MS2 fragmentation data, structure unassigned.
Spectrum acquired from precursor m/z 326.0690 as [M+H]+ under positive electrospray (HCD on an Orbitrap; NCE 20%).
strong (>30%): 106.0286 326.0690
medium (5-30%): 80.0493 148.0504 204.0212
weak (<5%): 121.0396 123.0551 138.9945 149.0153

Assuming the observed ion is [M+H]+, M is 326.0690 - 1.0073 = 325.0617 Da.
Formula: C17H12ClN3O2, -0.2 ppm, RDBE 13 (one of 36 candidates at 5 ppm).
Fragment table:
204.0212 C11H7ClNO+, loss of C6H6N2O
148.0504 C7H6N3O+, loss of C10H7ClO
123.0551 C6H7N2O+, loss of C11H6ClNO
106.0286 C6H4NO+, loss of C11H9ClN2O
80.0493 C5H6N+, loss of C12H7ClN2O2
Parts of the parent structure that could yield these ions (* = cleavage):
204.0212 *N=Cc1ccc(-c2ccc(Cl)cc2)o1
148.0504 *C=NNC(=O)c1cccnc1
123.0551 *NC(=O)c1cccnc1
106.0286 *C(=O)c1cccnc1
Annotation: c1(C=NNC(=O)c2cccnc2)ccc(-c2ccc(Cl)cc2)o1, C17H12ClN3O2
